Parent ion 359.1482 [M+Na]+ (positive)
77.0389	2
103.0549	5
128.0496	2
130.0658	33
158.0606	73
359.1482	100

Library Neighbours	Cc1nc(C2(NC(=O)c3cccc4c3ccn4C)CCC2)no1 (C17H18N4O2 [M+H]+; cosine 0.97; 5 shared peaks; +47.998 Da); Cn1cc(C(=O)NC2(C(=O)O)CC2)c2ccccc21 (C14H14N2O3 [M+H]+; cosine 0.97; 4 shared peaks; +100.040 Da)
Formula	C19H20N4O2
Fragments	158.0606 C10H8NO+, 130.0658 C9H8N+
Diagnostic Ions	77.0389 = phenyl
Smiles	Cn1ccc2c(C(=O)N3CCCC3c3noc(C4CC4)n3)cccc21
Instrument	Bruker timsTOF Pro 2
Collision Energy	stepped 20/40/60 eV
Ccs	192.8
